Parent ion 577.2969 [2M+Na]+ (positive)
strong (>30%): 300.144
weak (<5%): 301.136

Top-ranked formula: C13H19N5O2. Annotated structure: Cn1ncnc1NC(=O)C1CCCN(C(=O)C2CC2)C1. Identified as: 1-cyclopropanecarbonyl-N-(1-methyl-1H-1,2,4-triazol-5-yl)piperidine-3-carboxamide. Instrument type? Bruker timsTOF Pro 2. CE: 60 eV. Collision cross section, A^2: 239.7.
